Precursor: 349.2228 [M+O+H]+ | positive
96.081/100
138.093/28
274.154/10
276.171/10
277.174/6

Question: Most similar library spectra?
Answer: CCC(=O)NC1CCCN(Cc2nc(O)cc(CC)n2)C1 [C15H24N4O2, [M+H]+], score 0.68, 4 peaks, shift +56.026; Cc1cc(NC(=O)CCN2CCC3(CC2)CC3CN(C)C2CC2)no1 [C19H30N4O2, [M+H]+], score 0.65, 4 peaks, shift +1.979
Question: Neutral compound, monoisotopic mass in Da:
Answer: 332.2212
Question: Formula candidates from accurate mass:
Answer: C18H28N4O2 (-1.9 ppm), C11H25FN10O (+2.8 ppm), C14H24N10 (+6.2 ppm), C18H33FO2S (+6.3 ppm), C21H32OS (+9.7 ppm); 14 CHNOPSFCl formulas within 10 ppm
Question: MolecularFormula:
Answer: C18H28N4O2
Question: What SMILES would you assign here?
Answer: Cc1nn(Cc2ncc(C(C)(C)C)o2)c(C)c1C1COCCN1C
Question: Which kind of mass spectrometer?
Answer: Bruker timsTOF Pro 2
Question: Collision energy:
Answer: 40 eV
Question: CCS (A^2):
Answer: 193.8
